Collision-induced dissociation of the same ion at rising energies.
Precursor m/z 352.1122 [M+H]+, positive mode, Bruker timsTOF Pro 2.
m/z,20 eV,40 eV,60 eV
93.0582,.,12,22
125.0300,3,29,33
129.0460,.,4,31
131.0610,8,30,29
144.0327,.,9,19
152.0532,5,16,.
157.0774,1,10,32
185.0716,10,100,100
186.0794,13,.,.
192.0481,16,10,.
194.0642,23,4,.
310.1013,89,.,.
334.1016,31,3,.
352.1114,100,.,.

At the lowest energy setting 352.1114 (C19H18N3O2S+) is the base peak; at the highest, 185.0716 (C11H9N2O+) is.
1. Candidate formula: C19H17N3O2S
2. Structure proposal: N#Cc1ccc(N2CCC(Sc3ccc(NC(C)=O)cc3)C2=O)cc1
